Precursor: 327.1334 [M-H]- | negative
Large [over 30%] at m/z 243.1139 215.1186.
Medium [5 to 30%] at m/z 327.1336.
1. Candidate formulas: C16H19F3N2O2 (+2.5 ppm), C15H30Cl2OS (+3.8 ppm), C12H26Cl2N4O2 (-7.9 ppm), C15H25N2O2PS (+9.9 ppm); 51 CHNOPSFCl formulas within 10 ppm
2. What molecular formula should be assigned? C16H19F3N2O2
3. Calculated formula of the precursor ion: C16H18F3N2O2-
4. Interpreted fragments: 243.1139 C14H15N2O2-, 215.1186 C13H15N2O-
5. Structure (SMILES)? O=C(CC(F)(F)F)NCc1cccc(C(=O)N2CCCCC2)c1
6. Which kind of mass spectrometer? Bruker timsTOF Pro 2
7. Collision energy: 20 eV
8. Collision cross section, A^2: 172.6
